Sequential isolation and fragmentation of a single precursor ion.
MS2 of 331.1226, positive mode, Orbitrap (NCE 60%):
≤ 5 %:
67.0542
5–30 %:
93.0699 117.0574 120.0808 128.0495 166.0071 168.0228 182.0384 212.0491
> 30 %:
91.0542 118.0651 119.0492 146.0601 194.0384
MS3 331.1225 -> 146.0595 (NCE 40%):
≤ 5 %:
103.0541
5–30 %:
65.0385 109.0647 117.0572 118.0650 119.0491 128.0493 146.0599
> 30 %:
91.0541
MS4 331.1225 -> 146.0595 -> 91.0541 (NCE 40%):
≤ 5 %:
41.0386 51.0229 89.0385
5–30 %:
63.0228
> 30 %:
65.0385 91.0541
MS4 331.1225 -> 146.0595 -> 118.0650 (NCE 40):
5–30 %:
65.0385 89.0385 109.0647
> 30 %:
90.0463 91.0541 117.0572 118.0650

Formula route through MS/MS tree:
C16H19N4O2S+ -(C7H11N3OS)-> C9H8NO+ -(C2HNO)-> C7H7+
C16H19N4O2S+ -(C7H11N3OS)-> C9H8NO+ -(CO)-> C8H8N+
Which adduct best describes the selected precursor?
[M+H]+
Write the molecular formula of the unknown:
C16H18N4O2S
Output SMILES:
c1ccc2c(c1)CN(C(=O)Nc1nnc(C3CCOCC3)s1)C2
